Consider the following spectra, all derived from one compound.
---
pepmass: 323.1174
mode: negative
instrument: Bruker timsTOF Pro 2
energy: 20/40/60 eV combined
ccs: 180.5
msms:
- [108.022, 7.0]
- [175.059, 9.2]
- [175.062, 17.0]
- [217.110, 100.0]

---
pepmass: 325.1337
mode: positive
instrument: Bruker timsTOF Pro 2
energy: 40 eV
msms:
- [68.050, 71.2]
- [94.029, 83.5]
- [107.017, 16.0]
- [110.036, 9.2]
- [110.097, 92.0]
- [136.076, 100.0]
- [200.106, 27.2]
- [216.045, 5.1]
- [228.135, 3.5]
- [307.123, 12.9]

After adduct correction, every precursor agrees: 324.1247 from 323.1174 as [M-H]-, 324.1264 from 325.1337 as [M+H]+.
Give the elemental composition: C14H20N4O3S
Q: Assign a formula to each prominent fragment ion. from the [M+H]+ precursor, 136.076 C8H10NO+; 110.097 C7H12N+; 107.017 C3H7O2S+; 94.029 C5H4NO+; 68.050 C4H6N+
Deduced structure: O=S(C)(=O)CCn1ccc(NC(=O)c2cccn2C(C)C)n1
